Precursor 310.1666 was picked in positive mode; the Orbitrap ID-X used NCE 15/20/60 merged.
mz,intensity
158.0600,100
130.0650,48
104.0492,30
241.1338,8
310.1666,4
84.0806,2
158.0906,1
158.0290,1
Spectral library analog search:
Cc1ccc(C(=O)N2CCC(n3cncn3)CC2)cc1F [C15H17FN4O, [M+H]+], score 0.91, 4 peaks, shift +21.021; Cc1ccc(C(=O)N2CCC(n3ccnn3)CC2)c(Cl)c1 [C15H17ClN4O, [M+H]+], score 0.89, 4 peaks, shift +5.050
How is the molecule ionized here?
[M+H]+
Suggest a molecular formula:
C17H19N5O
Q: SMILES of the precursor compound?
c1ccc(-c2ncc(CN3CCCC(n4cncn4)C3)o2)cc1
